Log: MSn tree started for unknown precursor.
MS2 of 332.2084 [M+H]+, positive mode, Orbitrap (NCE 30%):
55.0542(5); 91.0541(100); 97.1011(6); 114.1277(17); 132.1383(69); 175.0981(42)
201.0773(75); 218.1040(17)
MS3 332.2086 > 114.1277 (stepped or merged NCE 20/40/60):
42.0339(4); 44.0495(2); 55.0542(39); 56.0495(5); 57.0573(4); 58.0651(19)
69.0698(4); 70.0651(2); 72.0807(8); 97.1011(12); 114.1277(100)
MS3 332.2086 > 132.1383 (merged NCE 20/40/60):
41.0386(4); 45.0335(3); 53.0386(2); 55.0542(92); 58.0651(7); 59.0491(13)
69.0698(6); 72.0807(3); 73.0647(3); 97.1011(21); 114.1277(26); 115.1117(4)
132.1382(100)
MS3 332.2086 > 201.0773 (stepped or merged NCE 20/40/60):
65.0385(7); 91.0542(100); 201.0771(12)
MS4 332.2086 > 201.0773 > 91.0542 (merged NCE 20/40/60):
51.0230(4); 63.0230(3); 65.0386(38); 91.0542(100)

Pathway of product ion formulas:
C17H26N5O2+ -(C10H10N4O2)-> C7H16N+
C17H26N5O2+ -(C10H8N4O)-> C7H18NO+
C17H26N5O2+ -(C7H17NO)-> C10H9N4O+ -(C3H2N4O)-> C7H7+
Question: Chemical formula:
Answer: C17H25N5O2
Question: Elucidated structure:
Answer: CCC(CC)(CO)CNC(=O)Nc1ncn(Cc2ccccc2)n1
